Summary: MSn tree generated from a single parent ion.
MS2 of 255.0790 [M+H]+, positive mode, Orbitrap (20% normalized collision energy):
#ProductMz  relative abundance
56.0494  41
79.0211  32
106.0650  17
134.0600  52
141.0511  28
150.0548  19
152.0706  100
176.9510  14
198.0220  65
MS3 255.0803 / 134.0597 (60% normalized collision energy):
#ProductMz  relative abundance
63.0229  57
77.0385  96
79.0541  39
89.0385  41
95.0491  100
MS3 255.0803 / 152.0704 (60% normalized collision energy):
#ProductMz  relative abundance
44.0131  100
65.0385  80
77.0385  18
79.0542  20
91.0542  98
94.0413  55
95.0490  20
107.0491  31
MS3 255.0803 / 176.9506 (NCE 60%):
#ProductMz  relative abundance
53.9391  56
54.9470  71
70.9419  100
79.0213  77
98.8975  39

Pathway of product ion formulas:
C11H15N2O3S+, minus C3H7NO2S gives C8H8NO+
{"formula": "C11H14N2O3S", "smiles": "Cc1ccc(S(=O)(=O)NC2CC2)cc1C(N)=O"}
